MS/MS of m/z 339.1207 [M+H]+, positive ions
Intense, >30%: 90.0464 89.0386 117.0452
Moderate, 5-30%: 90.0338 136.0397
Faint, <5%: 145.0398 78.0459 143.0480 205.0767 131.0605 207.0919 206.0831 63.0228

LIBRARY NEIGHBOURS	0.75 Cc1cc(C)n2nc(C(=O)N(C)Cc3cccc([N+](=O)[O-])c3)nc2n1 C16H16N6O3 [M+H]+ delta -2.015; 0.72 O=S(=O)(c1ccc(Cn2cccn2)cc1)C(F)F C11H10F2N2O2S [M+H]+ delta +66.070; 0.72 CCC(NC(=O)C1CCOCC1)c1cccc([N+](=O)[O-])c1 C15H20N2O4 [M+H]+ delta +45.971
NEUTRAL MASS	338.1127
FORMULA	C16H14N6O3
FRAGMENTS	136.0397 C7H6NO2+; 117.0452 C7H5N2+; 90.0464 C7H6+; 90.0338 C6H4N+; 89.0386 C7H5+
SMILES	c1ccc([N+](=O)[O-])cc1CN(C)C(=O)c1cccc(-n2cnnn2)c1
INSTRUMENT	Bruker timsTOF Pro 2
COLLISION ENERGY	60 eV
CCS	178.5
